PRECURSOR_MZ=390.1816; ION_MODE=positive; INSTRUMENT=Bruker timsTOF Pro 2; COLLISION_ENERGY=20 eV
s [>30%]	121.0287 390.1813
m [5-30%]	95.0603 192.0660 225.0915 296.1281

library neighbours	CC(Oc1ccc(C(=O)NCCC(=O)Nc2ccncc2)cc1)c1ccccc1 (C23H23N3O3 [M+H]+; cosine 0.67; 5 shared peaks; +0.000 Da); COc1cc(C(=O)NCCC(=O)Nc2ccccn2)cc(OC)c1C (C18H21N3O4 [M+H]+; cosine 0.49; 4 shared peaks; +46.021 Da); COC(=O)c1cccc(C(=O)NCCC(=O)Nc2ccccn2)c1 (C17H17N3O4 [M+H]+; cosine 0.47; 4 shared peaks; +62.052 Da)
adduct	[M+H]+
formula	C23H23N3O3
smiles	C(=O)(CCNC(=O)c1ccc(OC(C)c2ccccc2)cc1)Nc1cccnc1
name	3-{[4-(1-phenylethoxy)phenyl]formamido}-N-(pyridin-3-yl)propanamide
